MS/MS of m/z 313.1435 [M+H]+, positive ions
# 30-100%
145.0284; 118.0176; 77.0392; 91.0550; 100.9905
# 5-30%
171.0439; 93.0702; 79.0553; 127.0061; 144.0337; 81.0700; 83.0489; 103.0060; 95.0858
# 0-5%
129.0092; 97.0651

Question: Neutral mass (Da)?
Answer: 312.1353
Question: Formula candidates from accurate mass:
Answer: C14H21ClN4O2 (+2.9 ppm), C9H18F6N4O (-7.2 ppm), C10H25N4O3PS (-7.3 ppm); 40 CHNOPSFCl formulas within 10 ppm
Question: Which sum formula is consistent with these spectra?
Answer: C14H21ClN4O2
Question: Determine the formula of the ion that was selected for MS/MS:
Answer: C14H22ClN4O2+
Question: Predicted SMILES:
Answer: CCOC1CC(Nc2ncnc(N)c2Cl)C12CCOCC2
Question: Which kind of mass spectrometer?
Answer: Bruker timsTOF Pro 2
Question: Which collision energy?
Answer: 60 eV
Question: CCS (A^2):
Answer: 176.2
